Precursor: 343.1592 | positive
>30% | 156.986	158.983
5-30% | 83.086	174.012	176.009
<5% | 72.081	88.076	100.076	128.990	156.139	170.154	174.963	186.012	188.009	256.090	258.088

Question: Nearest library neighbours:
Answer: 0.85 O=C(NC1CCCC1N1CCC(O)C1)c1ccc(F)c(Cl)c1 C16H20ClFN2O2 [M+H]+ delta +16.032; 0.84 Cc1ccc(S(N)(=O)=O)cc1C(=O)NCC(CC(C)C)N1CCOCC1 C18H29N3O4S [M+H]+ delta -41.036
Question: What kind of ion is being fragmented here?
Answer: [M+H]+
Question: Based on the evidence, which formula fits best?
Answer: C17H24ClFN2O2
Question: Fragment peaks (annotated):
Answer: 256.090 C13H16ClFNO+; 186.012 C8H6ClFNO+; 174.012 C7H6ClFNO+; 156.986 C7H3ClFO+; 88.076 C4H10NO+; 83.086 C6H11+
Question: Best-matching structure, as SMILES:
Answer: O=C(NCC(CC(C)C)N1CCOCC1)c1cc(Cl)ccc1F
Question: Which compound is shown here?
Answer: 5-chloro-2-fluoro-N-[4-methyl-2-(morpholin-4-yl)pentyl]benzamide
Question: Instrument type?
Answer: Bruker timsTOF Pro 2
Question: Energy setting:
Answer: 40 eV
Question: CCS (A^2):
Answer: 183.1
